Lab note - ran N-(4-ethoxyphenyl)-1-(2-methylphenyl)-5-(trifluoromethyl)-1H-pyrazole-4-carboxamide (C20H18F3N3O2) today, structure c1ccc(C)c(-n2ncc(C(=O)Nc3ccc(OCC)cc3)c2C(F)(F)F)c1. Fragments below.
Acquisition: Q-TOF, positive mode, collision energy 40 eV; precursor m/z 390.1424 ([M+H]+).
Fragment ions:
strong (>30%):
253.0586, 274.0954, 302.0926, 330.1235, 350.1301
medium (5-30%):
108.0449, 155.0608, 183.0559, 203.0622, 210.0666, 212.0520, 233.0521, 247.0874, 259.0796, 273.0899, 275.0937, 294.1051, 322.0986, 342.1044, 370.1354
